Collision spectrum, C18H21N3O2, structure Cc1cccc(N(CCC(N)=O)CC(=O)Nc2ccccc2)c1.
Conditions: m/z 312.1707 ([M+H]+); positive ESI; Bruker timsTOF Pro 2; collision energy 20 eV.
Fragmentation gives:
    mass=106.066;height=6
    mass=120.081;height=19
    mass=162.092;height=3
    mass=174.092;height=6
    mass=191.118;height=74
    mass=202.087;height=2
    mass=253.134;height=100
    mass=312.171;height=10
